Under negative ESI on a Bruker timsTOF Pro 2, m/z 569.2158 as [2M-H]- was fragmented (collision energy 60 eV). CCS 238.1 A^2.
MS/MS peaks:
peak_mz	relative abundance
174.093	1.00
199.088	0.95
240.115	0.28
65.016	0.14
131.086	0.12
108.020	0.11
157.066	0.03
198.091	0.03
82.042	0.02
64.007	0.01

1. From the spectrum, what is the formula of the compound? C15H15N3O3
2. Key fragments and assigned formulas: 240.115 C14H14N3O-, 174.093 C11H12NO-, 65.016 C3HN2-
3. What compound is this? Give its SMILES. O=C(O)c1cc(NC(=O)C2CC2c2cccc(C)c2)n[nH]1
